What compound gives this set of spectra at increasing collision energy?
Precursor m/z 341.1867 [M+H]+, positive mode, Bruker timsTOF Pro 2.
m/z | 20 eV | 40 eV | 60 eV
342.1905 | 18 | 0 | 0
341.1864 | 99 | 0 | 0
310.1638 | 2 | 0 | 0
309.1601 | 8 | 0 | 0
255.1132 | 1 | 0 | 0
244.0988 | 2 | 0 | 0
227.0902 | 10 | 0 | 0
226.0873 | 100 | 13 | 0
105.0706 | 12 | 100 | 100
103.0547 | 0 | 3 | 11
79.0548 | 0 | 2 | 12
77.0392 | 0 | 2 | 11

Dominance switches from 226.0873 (C14H12NO2+) to 105.0706 (C8H9+) across the collision energy range.
- Fragment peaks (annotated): 226.0873 C14H12NO2+, 105.0706 C8H9+, 103.0547 C8H7+, 79.0548 C6H7+, 77.0392 C6H5+
- Provide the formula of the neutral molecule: C20H24N2O3
- Give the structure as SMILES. c1(=O)c(C(=O)N2CCC(OC)CC2)cccn1Cc1cccc(C)c1
